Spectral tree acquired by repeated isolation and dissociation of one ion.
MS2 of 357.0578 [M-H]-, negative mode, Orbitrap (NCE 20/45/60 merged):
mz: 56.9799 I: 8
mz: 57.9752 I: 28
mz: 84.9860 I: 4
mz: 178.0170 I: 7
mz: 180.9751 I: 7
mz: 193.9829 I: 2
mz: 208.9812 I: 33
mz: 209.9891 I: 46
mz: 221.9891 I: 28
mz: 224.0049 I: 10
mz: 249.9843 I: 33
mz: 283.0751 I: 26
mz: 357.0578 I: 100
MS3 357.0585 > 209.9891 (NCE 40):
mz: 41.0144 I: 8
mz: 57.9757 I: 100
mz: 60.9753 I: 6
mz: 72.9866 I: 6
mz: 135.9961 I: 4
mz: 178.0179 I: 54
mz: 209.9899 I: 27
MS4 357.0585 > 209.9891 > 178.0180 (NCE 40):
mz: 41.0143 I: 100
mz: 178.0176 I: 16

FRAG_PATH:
C17H14ClN4OS- -(C9H9NO)-> C8H5ClN3S- -(S)-> C8H5ClN3-
What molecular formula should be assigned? C17H15ClN4OS
Q: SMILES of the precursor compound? Cc1ccccc1NC(=O)CSc1n[nH]c(-c2ccc(Cl)cc2)n1
